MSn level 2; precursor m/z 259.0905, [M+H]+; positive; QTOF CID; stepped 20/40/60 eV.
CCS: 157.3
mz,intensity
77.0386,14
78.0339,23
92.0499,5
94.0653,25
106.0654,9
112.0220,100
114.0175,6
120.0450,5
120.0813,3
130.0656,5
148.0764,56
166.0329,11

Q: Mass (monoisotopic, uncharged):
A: 258.0827
Q: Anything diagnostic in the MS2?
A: 77.0386 = phenyl
Q: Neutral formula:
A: C14H14N2OS
Q: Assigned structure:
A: O=C(CCSc1ccccn1)Nc1ccccc1
